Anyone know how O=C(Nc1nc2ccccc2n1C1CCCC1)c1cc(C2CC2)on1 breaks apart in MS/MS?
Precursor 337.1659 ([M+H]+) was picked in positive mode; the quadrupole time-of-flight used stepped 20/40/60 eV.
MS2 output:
160.0514	100
337.1667	45
269.1037	19
132.0566	8
228.1135	3
110.0608	2
105.0452	2
CCS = 183.4
